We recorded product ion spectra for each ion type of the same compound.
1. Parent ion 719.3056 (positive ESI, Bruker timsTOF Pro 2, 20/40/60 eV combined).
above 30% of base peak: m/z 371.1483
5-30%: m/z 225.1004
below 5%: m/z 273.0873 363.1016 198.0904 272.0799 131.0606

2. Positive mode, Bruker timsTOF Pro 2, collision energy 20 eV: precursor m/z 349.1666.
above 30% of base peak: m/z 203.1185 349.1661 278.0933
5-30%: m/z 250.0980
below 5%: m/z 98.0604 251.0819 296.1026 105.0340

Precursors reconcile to 348.1582 from 719.3056 as [2M+Na]+; 348.1593 from 349.1666 as [M+H]+.
formula	C20H20N4O2
fragments	from the [M+H]+ precursor, 278.0933 C16H12N3O2+; 250.0980 C15H12N3O+; 203.1185 C12H15N2O+
smiles	O=C(c1cccc(NCc2noc(-c3ccccc3)n2)c1)N1CCCC1
